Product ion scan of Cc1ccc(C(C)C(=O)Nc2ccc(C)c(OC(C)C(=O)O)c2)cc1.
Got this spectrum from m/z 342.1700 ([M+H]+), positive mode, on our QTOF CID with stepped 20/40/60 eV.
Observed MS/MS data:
77.039, 27 <C6H5+>
91.055, 133 <C7H7+>
103.055, 32 <C8H7+>
104.063, 23 <C8H8+>
106.066, 68 <C7H8N+>
115.055, 21 <C9H7+>
117.068, 123
119.086, 827 <C9H11+>
122.061, 38 <C7H8NO+>
123.068, 30 <C7H9NO+>
124.077, 21 <C7H10NO+>
132.081, 28 <C9H10N+>
150.092, 311 <C9H12NO+>
178.087, 50 <C10H12NO2+>
296.165, 999 <C19H22NO2+>
342.171, 108 <C20H24NO4+>
CCS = 183.1
